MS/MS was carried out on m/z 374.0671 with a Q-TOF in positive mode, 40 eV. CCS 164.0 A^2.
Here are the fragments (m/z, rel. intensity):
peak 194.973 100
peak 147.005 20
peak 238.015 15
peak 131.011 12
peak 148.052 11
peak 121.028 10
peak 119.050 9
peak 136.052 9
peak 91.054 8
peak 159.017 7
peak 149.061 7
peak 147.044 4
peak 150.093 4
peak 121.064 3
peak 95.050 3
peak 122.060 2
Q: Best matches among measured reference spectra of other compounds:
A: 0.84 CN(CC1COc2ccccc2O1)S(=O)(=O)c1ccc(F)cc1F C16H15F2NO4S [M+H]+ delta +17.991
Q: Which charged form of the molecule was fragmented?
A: [M+H]+
Q: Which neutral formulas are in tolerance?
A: C16H14F3NO4S (+0.7 ppm), C11H17FNO10P (+6.5 ppm), C19H17ClNO3P (-9.7 ppm); 146 CHNOPSFCl formulas within 10 ppm
Q: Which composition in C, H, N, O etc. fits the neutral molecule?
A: C16H14F3NO4S
Q: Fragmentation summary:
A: 238.015 C8H7F3NO2S+; 194.973 C6H2F3O2S+; 148.052 C9H8O2+; 147.044 C9H7O2+; 136.052 C8H8O2+; 131.011 C6H2F3+; 121.028 C7H5O2+; 91.054 C7H7+
Q: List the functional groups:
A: sulfonamide, benzene ring, aryl fluoride
Q: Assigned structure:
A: CN(CC1COc2ccccc2O1)S(=O)(=O)c1ccc(F)c(F)c1F
